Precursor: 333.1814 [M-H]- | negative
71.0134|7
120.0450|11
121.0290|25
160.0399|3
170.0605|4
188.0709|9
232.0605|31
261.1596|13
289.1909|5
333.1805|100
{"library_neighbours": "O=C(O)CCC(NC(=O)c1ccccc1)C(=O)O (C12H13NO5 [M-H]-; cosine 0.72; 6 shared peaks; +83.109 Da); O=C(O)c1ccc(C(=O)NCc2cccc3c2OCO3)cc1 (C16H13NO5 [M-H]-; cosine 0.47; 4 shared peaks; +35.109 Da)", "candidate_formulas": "C18H26N2O4 (-1.7 ppm), C19H27FN2S (+2.3 ppm), C17H29F2O2P (+4.0 ppm); 12 CHNOPSFCl formulas within 5 ppm", "formula": "C18H26N2O4", "fragments": "289.1909 C17H25N2O2-, 261.1596 C15H21N2O2-, 232.0605 C12H10NO4-, 188.0709 C11H10NO2-, 170.0605 C11H8NO-, 160.0399 C9H6NO2-, 120.0450 C7H6NO-, 71.0134 C3H3O2-", "name": "proglumide", "smiles": "CCCN(CCC)C(=O)C(CCC(=O)O)NC(=O)c1ccccc1", "instrument": "Orbitrap ID-X", "collision_energy": "NCE 20%"}
